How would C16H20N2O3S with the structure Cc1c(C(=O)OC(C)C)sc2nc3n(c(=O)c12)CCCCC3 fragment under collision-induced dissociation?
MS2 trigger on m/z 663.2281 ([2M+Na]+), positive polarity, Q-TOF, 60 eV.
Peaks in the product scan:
96.0818 256
159.0787 52
343.1088 999
Collision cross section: 244.9
